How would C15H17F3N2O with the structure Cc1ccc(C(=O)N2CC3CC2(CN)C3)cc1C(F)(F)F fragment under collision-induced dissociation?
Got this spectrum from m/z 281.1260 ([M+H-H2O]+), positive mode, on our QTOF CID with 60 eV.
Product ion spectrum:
159.043[100][C8H6F3+] 210.067[59] 109.045[56] 139.038[52][C8H5F2+] 187.038[47] 219.074[43]
CCS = 160.2
